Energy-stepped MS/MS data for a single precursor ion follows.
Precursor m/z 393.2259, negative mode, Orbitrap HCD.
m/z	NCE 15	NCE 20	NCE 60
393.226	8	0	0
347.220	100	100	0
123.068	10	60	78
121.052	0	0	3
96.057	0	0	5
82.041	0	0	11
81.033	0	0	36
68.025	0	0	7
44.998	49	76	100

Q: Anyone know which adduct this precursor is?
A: [M+HCOO]-
Q: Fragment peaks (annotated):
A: 347.220 C17H27N6O2-; 123.068 C5H7N4-; 82.041 C3H4N3-; 81.033 C3H3N3-
Q: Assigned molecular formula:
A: C17H28N6O2
Q: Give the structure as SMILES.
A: O1CCN(C2(CNC(=O)N3CCn4cnnc4C3)CCCCC2)CC1
